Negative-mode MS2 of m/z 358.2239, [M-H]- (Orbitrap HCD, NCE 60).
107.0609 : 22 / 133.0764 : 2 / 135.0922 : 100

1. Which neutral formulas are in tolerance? C14H29F4N5O (+1.0 ppm), C19H29N5O2 (-2.6 ppm), C17H28F3N5 (+4.2 ppm), C19H34FNO2S (+4.9 ppm); 10 CHNOPSFCl formulas within 5 ppm
2. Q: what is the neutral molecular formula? C19H29N5O2
3. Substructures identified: amide, urea, piperidine, pyrrolidine, pyrazole
4. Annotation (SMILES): O=C(Cc1n[nH]c2c1CCCC2)NC1CCCN(C(=O)N2CCCC2)C1
